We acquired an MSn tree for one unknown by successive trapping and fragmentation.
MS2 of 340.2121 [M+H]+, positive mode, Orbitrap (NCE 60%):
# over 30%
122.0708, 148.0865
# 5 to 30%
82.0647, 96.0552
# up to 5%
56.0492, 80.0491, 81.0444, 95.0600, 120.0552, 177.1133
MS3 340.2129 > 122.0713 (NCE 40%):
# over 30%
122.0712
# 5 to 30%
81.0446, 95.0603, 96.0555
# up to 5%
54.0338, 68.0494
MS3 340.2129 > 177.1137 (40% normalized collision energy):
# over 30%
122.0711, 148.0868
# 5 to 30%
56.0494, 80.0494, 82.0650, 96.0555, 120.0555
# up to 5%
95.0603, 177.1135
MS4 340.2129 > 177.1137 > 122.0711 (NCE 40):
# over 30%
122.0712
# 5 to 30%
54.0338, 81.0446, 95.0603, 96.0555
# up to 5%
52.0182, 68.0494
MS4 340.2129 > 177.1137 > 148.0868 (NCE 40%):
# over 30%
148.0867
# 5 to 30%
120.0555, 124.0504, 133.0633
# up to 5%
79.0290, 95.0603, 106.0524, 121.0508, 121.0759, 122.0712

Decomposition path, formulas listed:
C19H26N5O+ -(C13H18N2O)-> C6H8N3+
C19H26N5O+ -(C10H13NO)-> C9H13N4+ -(C3H5N)-> C6H8N3+
C19H26N5O+ -(C10H13NO)-> C9H13N4+ -(CH3N)-> C8H10N3+
{"formula": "C19H25N5O", "smiles": "Cc1cc(C)c(NC(=O)CN2CCN(c3cccnn3)CC2)c(C)c1"}
